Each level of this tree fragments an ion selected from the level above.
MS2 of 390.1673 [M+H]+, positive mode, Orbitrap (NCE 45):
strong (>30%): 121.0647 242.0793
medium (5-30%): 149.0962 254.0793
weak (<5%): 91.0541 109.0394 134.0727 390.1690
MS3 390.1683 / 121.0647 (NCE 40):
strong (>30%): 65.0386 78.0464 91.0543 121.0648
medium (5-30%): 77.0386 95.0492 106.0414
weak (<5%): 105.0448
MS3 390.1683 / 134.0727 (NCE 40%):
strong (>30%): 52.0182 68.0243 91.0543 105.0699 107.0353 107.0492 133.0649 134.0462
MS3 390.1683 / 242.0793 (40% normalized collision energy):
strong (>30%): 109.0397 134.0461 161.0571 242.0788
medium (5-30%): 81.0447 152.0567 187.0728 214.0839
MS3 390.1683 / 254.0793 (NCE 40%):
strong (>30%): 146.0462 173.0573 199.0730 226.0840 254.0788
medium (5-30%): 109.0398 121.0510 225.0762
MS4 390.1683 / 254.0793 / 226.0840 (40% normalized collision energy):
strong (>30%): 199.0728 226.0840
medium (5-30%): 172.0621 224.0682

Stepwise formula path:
C20H20N7O2+, minus C12H11N7O gives C8H9O+
C20H20N7O2+, minus C11H10N7O gives C9H10O+
C20H20N7O2+, minus C10H12O gives C10H8N7O+
C20H20N7O2+, minus C9H12O gives C11H8N7O+, minus CO gives C10H8N7+
Anyone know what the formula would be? C20H19N7O2
Structure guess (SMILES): COc1ccc(CCCn2ncc3c2nc(N)n2nc(-c4ccco4)nc32)cc1
